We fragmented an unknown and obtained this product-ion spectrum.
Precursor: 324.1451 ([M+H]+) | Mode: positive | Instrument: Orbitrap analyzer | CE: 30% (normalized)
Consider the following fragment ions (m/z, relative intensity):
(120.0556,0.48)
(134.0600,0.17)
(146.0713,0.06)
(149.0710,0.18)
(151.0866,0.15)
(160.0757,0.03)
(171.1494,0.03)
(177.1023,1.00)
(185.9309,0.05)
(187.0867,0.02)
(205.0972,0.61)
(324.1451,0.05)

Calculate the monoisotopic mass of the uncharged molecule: 323.1382
Assign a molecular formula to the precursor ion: C17H18N5O2+
Key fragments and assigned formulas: 205.0972 C11H13N2O2+; 177.1023 C10H13N2O+; 160.0757 C10H10NO+; 151.0866 C8H11N2O+; 149.0710 C8H9N2O+; 146.0713 C8H8N3+; 134.0600 C8H8NO+; 120.0556 C6H6N3+
Loss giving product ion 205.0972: C6H5N3
MolecularFormula: C17H17N5O2
functional_groups: amide; methoxy; benzene ring
Molecular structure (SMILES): COc1cccc(C=NNC(=O)C(C)n2nnc3ccccc32)c1
